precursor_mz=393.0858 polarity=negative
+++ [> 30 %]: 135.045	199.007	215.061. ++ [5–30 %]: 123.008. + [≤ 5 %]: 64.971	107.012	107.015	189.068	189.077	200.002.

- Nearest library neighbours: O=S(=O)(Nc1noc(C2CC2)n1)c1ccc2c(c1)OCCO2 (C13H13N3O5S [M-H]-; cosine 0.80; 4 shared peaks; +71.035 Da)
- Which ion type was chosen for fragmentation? [M-H]-
- Write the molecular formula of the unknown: C16H18N4O6S
- Ion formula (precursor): C16H17N4O6S-
- Please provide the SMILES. Cn1cnnc1C1CCCN1S(=O)(=O)c1cc2c(c(C(=O)O)c1)OCCO2
- Proper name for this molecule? 7-{[2-(4-methyl-4H-1,2,4-triazol-3-yl)pyrrolidin-1-yl]sulfonyl}-2,3-dihydro-1,4-benzodioxine-5-carboxylic acid
- Which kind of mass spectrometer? Bruker timsTOF Pro 2
- CE: 40 eV
- CCS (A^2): 184.8
